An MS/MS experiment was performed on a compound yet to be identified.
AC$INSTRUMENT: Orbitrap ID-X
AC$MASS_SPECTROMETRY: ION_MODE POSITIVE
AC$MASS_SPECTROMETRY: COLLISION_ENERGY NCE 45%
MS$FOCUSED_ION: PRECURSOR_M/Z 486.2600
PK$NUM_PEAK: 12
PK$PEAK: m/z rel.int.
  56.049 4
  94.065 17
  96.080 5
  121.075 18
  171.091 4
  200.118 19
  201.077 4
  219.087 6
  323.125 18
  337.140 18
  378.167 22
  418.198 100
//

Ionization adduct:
[M+H]+
Q: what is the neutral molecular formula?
C27H31N7O2
List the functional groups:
ketone; tertiary amine; aniline nitrogen; pyridine; piperazine; pyrimidine; alkyne
What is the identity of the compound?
Palbociclib-propargyl
Structure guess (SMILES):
C#CCN1CCN(c2ccc(Nc3ncc4c(C)c(C(C)=O)c(=O)n(C5CCCC5)c4n3)nc2)CC1
